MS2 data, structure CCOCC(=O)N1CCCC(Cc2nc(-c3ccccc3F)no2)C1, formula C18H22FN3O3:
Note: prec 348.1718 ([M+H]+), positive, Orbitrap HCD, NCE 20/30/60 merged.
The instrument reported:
(58.065, 4) C3H8N+;
(59.049, 7) C3H7O+;
(71.049, 5) C4H7O+;
(81.069, 4) C6H9+;
(96.080, 7) C6H10N+;
(110.096, 5) C7H12N+;
(126.091, 13) C7H12NO+;
(149.051, 33) C8H6FN2+;
(156.102, 4) C8H14NO2+;
(184.133, 46) C10H18NO2+;
(274.135, 35) C15H17FN3O+;
(348.171, 100) C18H23FN3O3+
